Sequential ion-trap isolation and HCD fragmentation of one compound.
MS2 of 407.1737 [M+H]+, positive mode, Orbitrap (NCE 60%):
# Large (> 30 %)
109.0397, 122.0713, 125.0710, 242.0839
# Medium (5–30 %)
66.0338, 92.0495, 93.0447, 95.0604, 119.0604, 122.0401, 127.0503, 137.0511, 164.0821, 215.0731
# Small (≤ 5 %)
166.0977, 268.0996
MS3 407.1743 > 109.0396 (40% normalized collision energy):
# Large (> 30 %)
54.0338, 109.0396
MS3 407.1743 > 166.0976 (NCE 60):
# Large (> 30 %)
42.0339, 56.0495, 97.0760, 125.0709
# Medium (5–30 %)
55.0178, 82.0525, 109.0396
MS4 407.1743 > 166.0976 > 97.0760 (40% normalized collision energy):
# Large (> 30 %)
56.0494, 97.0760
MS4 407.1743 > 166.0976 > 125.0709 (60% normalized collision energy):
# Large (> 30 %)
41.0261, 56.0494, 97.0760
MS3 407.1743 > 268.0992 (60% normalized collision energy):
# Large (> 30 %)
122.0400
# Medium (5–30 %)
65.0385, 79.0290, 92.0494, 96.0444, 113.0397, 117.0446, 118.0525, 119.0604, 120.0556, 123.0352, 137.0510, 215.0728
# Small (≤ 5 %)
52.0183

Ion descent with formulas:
C20H20FN8O+ -(C15H15FN6)-> C5H5N2O+
C20H20FN8O+ -(C12H8FN5)-> C8H12N3O+ -(C3H3NO)-> C5H9N2+
C20H20FN8O+ -(C12H8FN5)-> C8H12N3O+ -(C2H3N)-> C6H9N2O+
C20H20FN8O+ -(C6H9N3O)-> C14H11FN5+
- Formula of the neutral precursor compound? C20H19FN8O
- Molecular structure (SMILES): c1cc2nnc(-c3cccc(F)c3)n2nc1N1CC(N(C)C(=O)c2ccn(C)n2)C1
